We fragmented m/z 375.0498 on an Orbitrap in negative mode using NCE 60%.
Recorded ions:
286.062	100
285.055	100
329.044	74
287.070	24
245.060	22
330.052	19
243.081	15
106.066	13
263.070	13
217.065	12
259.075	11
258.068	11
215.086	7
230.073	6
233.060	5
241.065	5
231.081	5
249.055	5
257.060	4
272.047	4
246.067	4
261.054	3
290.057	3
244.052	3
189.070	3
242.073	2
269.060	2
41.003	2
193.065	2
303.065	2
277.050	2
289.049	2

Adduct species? [M-H]-. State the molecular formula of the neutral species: C21H12O7. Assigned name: 6-Carboxyfluorescein. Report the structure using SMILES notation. O=C(O)c1ccc2c(c1)C1(OC2=O)c2ccc(O)cc2Oc2cc(O)ccc21.
